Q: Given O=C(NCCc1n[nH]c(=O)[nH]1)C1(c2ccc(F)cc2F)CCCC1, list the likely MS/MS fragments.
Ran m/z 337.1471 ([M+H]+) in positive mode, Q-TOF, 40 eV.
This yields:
181.0827	39
129.0777	6
127.0358	100
112.0514	3
100.0512	2
